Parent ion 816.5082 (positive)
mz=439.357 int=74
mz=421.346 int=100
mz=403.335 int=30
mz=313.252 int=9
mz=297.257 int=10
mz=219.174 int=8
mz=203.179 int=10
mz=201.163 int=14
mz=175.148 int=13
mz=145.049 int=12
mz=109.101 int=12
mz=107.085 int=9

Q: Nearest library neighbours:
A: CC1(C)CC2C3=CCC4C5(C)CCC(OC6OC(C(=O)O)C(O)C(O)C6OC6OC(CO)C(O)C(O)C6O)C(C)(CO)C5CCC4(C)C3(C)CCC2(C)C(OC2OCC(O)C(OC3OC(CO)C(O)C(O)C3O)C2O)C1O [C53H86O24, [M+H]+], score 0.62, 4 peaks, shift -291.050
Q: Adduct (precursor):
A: [M+NH4]+
Q: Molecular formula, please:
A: C42H70O14
Q: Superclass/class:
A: Steroids and steroid derivatives / Steroidal glycosides
Q: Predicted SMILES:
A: CC(=CCCC(CO)C1CCC2(C)C3CCC4C(C)(C)C(OC5OC(CO)C(O)C(O)C5O)CC(O)C45CC35CCC12C)COC1OC(CO)C(O)C(O)C1O
Q: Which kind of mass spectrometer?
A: Orbitrap ID-X
Q: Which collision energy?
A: NCE 20%
